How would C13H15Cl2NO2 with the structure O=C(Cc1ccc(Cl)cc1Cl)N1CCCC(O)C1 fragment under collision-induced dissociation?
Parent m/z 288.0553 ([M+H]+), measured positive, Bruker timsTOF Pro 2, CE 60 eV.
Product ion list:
# +++ (>30%)
158.977 [C7H5Cl2+]
# ++ (5-30%)
123.001 [C7H4Cl+],84.082 [C5H10N+],89.040 [C7H5+]
# + (<5%)
99.001,132.962
CCS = 160.9
